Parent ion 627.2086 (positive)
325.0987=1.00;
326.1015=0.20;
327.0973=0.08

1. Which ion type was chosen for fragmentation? [2M+Na]+
2. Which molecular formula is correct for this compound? C16H18N2O2S
3. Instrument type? Bruker timsTOF Pro 2
4. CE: 20/40/60 eV combined
5. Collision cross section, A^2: 251.9
